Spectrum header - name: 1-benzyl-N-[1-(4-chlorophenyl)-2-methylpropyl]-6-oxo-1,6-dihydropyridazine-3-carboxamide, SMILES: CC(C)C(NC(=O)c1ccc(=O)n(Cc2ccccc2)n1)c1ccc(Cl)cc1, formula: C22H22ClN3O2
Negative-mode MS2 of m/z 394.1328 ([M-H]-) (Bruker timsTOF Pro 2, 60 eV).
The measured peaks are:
strong (>30%): 150.0112 260.0228
medium (5-30%): 77.0402 123.0180 150.0083 158.0602
CCS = 202.6
